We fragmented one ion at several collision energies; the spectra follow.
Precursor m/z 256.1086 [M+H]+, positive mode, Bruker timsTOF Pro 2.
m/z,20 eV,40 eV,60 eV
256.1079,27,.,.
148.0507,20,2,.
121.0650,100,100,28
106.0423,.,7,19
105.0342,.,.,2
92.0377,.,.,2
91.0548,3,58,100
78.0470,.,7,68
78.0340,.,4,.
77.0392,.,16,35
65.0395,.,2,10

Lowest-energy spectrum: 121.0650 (C8H9O+) on top. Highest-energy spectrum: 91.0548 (C7H7+) on top.
{"fragments": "148.0507 C7H6N3O+; 121.0650 C8H9O+; 91.0548 C7H7+; 78.0470 C6H6+; 77.0392 C6H5+", "formula": "C14H13N3O2", "smiles": "COc1cccc(Cn2nc3ccccn3c2=O)c1"}
